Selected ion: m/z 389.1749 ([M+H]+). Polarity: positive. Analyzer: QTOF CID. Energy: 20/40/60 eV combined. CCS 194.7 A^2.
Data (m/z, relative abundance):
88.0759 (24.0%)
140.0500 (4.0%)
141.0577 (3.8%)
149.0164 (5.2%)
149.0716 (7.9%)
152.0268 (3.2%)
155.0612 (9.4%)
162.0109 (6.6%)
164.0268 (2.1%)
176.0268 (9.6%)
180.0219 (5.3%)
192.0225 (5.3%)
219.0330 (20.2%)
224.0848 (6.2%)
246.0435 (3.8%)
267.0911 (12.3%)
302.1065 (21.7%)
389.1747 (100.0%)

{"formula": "C20H25ClN4O2", "groups": "tertiary amine, aniline nitrogen, nitrile, benzene ring, morpholine, aryl chloride", "smiles": "C(CNc1oc(C(C)(C)C)nc1C#N)(c1ccccc1Cl)N1CCOCC1"}
